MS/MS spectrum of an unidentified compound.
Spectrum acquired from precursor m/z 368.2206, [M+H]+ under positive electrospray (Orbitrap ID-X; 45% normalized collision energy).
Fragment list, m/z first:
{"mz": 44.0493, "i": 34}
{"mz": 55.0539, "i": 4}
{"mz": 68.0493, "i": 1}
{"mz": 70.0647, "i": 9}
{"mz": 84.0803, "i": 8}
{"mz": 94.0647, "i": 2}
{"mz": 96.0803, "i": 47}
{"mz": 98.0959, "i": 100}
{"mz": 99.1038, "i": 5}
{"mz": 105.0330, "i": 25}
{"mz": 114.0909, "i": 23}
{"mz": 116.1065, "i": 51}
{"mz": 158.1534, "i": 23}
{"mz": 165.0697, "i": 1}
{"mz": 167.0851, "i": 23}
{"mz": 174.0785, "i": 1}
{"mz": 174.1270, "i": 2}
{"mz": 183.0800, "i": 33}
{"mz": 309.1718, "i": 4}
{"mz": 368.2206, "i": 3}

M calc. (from [M+H]+): 368.2206 - 1.0073 = 367.2133 Da
formula_candidates=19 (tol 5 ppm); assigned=C23H29NO3; error=-3.9 ppm; rdbe=10
Working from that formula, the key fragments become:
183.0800 C13H11O+, loss of C10H19NO2
167.0851 C13H11+, loss of C10H19NO3
116.1065 C6H14NO+, loss of C17H16O2
114.0909 C6H12NO+, loss of C17H18O2
98.0959 C6H12N+, loss of C17H18O3
96.0803 C6H10N+, loss of C17H20O3
44.0493 C2H6N+, loss of C21H24O3
Assign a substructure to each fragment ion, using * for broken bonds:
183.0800 *OC(*)(c1ccccc1)c1ccccc1
167.0851 *C(*)(c1ccccc1)c1ccccc1
116.1065 *OC1CCN(C)CC1
114.0909 *OC1CCN(C)CC1
Assign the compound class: Diphenylmethanes
It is Propiverine, C23H29NO3; SMILES string C(=O)(OC1CCN(C)CC1)C(OCCC)(c1ccccc1)c1ccccc1.
